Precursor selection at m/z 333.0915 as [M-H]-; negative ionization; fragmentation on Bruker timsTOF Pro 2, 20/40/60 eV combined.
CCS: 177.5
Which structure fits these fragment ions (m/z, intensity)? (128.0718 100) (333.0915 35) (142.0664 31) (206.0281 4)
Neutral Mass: 334.0987
Precursor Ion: C16H17N2O4S-
Fragments: 206.0281 C10H8NO2S-; 142.0664 C10H8N-; 128.0718 C6H10NO2-
Formula: C16H18N2O4S
Rdbe: 9
Groups: carboxylic acid; sulfonamide; benzene ring; pyridine; piperidine
Smiles: O=C(O)C1CCCCN1S(=O)(=O)Cc1cccc2cccnc12
